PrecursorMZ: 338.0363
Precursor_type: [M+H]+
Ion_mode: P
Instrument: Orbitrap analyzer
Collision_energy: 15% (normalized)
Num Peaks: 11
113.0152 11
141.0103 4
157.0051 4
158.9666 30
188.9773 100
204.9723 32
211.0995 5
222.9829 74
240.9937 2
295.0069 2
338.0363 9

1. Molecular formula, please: C14H12ClN3O3S
2. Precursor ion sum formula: C14H13ClN3O3S+
3. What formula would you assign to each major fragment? 204.9723 C7H6ClO3S+; 188.9773 C7H6ClO2S+; 158.9666 C6H4ClOS+; 141.0103 C7H6ClO+; 113.0152 C6H6Cl+
4. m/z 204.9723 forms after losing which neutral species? C7H7N3
5. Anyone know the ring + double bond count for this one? 10
6. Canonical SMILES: COc1ccc(Cl)cc1S(=O)(=O)n1nnc2cc(C)ccc21
7. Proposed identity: 1-(5-chloro-2-methoxybenzenesulfonyl)-5-methyl-1H-1,2,3-benzotriazole
